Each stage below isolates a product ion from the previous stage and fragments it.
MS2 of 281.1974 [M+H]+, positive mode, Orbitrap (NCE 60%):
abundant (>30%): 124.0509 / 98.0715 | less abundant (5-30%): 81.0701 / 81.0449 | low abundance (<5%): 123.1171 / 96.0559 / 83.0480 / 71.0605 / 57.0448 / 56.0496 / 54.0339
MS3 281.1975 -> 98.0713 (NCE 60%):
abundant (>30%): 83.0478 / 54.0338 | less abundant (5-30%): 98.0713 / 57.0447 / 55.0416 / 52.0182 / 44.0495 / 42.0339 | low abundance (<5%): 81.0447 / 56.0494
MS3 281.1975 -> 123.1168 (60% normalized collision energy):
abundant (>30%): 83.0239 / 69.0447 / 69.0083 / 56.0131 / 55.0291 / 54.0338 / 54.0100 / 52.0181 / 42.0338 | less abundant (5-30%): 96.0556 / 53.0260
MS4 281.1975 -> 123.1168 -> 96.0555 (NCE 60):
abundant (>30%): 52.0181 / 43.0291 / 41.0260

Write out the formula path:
C14H25N4O2+ -(C10H17NO2)-> C4H8N3+
C14H25N4O2+ -(C5H10N4O2)-> C9H15+
Q: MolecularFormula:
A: C14H24N4O2
Q: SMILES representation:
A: Cn1nccc1NC(=O)NC(C)(CO)C1CCCCC1
Q: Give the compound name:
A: 1-(2-cyclohexyl-1-hydroxypropan-2-yl)-3-(1-methyl-1H-pyrazol-5-yl)urea
